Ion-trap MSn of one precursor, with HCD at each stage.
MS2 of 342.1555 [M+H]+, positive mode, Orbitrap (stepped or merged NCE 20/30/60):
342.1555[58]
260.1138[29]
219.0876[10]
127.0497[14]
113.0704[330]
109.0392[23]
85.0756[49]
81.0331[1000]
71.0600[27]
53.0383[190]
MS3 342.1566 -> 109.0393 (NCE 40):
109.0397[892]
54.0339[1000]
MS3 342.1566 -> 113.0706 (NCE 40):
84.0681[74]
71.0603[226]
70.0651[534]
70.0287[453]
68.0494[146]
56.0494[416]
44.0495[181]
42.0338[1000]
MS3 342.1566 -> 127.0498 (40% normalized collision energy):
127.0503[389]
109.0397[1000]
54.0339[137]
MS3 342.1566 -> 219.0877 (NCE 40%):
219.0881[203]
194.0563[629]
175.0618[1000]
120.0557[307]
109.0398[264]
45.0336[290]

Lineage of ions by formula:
C17H20N5O3+ -(C12H15N3O2)-> C5H5N2O+
C17H20N5O3+ -(C12H11N3O2)-> C5H9N2O+
C17H20N5O3+ -(C7H9NO)-> C10H11N4O2+
Predicted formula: C17H19N5O3
Enter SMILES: o1nc(C(=O)N2CCN(Cc3ccco3)CC2)cc1-c1ccn(C)n1
